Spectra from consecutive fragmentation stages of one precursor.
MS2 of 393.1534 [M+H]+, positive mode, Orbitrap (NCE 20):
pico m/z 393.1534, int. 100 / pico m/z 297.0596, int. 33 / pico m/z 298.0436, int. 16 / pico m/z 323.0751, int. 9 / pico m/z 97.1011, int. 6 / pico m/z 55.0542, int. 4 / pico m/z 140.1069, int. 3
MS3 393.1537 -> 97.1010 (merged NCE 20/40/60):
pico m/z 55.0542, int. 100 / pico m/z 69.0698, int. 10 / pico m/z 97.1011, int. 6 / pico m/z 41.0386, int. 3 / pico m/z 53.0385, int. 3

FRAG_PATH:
C19H20F3N4O2+ -(C12H7F3N4O2)-> C7H13+
formula: C19H19F3N4O2
smiles: CC1CCCC(C)N1C(=O)c1cc2nc(-c3ccco3)cc(C(F)(F)F)n2n1
